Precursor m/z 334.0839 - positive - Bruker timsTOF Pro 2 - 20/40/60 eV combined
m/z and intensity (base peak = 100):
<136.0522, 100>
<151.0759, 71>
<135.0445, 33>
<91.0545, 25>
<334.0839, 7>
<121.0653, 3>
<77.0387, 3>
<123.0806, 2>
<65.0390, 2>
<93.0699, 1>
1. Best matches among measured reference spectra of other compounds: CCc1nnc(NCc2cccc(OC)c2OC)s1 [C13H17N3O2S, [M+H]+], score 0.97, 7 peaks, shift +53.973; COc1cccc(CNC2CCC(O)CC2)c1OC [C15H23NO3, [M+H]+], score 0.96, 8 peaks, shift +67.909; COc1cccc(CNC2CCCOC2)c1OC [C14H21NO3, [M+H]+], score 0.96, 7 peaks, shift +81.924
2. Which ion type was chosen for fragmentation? [M+H]+
3. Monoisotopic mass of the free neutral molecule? 333.0759
4. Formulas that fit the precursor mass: C13H14F3N3O2S (+2.2 ppm), C13H17FNO6P (-3.4 ppm), C9H21FN3O3PS2 (+6.1 ppm); 81 CHNOPSFCl formulas within 10 ppm
5. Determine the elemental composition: C13H14F3N3O2S
6. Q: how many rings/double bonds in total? 7
7. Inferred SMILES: COc1cccc(CNc2nnc(CC(F)(F)F)s2)c1OC
